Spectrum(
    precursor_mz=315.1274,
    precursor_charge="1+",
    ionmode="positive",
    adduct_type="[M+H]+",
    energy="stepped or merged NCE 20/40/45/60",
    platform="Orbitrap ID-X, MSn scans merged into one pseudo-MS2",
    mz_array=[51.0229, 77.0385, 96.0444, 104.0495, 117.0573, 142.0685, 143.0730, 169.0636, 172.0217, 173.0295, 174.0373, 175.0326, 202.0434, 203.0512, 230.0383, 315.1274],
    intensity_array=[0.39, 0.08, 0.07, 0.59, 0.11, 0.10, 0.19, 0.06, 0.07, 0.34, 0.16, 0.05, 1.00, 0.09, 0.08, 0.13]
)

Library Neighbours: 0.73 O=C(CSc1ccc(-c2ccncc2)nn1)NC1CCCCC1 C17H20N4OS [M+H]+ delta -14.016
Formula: C16H18N4OS
Fragments: 202.0434 C10H8N3S+; 142.0685 C7H12NS+; 51.0229 C4H3+
Rdbe: 10
Groups: amide; thioether; pyridine; piperidine
Smiles: O=C(CSc1ccc(-c2ccncc2)nn1)N1CCCCC1
